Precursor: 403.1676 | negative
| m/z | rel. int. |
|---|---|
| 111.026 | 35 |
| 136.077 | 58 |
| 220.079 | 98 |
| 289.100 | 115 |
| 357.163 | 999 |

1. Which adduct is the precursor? [M+HCOO]-
2. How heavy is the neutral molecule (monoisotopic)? 358.1693
3. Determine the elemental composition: C20H23FN2O3
4. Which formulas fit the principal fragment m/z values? 357.163 C20H22FN2O3-; 289.100 C15H14FN2O3-; 220.079 C12H11FNO2-; 136.077 C8H10NO-; 111.026 C6H4FO-
5. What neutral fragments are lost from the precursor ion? CH2O2 (formic acid from the adduct) to 357.163
6. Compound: N-[6-(2-fluoro-5-hydroxybenzoyl)-6-azaspiro[3.4]octan-2-yl]spiro[2.2]pentane-1-carboxamide
7. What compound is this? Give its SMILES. O=C(NC1CC2(CCN(C(=O)c3cc(O)ccc3F)C2)C1)C1CC12CC2
8. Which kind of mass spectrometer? Bruker timsTOF Pro 2
9. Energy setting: stepped 20/40/60 eV
10. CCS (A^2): 196.2
